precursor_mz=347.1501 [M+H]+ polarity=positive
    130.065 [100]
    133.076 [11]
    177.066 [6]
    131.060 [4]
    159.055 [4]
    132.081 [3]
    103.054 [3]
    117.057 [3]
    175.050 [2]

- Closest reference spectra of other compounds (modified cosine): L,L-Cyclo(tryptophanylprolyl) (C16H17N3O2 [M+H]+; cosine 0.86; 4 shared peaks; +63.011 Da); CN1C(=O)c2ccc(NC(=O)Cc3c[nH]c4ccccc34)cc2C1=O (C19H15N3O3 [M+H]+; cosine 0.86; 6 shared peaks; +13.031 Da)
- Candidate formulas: C12H28ClFN4S2 (+0.1 ppm), C20H18N4O2 (-0.4 ppm), C12H28ClN2O5P (+1.1 ppm), C13H18N10S (-2.4 ppm), C15H26F4S2 (+4.7 ppm); 37 CHNOPSFCl formulas within 5 ppm
- Give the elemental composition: C20H18N4O2
- MS2 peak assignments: 159.055 C9H7N2O+; 133.076 C8H9N2+; 132.081 C9H10N+; 131.060 C8H7N2+; 130.065 C9H8N+
- Please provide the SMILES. CNC(=O)c1cc2cc(NC(=O)Cc3c[nH]c4ccccc34)ccc2[nH]1
- Which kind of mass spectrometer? Orbitrap ID-X
- Which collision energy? NCE 60%
